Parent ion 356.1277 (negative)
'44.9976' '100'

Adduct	[M+HCOO]-
Formula	C14H21N3O3S
Fragments	44.9976 CHO2-
Groups	methoxy, urea, carbamate, piperidine, thiophene
Smiles	COC(=O)N1CCC(CNC(=O)NCc2cccs2)CC1
Instrument	Orbitrap ID-X
Collision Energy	15% (normalized)
